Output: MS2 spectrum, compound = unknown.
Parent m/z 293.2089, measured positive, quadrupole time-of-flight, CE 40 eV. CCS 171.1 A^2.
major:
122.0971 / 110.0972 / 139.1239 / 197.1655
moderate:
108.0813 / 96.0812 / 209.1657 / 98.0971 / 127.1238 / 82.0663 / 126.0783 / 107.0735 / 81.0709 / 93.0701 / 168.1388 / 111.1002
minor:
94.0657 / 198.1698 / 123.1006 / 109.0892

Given [M+H]+, one obtains M = 293.2089 - 1.0073 = 292.2016 Da.
Filtering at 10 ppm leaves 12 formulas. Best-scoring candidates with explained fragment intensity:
C14H24N6O +1.6 ppm, 93%
C11H25FN6O2 -2.3 ppm, 64%
C12H29N4O2P -4.1 ppm, 58%
C11H28N6OS -9.9 ppm, 58%
The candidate C14H24N6O wins on explained fragment intensity; error +1.6 ppm, RDBE 6.
Product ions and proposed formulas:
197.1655 C11H21N2O+, loss of C3H4N4
139.1239 C8H15N2+, loss of C6H10N4O
122.0971 C8H12N+, loss of C6H13N5O
110.0972 C7H12N+, loss of C7H13N5O
108.0813 C7H10N+, loss of C7H15N5O
Substructures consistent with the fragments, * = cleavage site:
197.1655 *N1CCC2(CC1)CC2NC(=O)C(C)C
139.1239 *CN1CCC2(CC1)CC2N*
122.0971 *CN1CCC2(CC1)CC2*
110.0972 *C1CC12CCN(*)CC2
We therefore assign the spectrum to CC(C)C(=O)NC1CC12CCN(Cc1nnn(C)n1)CC2, a compound of formula C14H24N6O.
